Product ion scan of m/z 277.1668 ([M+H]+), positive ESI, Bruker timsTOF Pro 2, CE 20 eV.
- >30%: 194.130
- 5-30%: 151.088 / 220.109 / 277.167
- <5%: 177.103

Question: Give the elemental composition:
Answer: C14H20N4O2
Question: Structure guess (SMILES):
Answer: C=CCNC(=O)N1CCN(c2cc(OC)ccn2)CC1
Question: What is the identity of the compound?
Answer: 4-(4-methoxypyridin-2-yl)-N-(prop-2-en-1-yl)piperazine-1-carboxamide
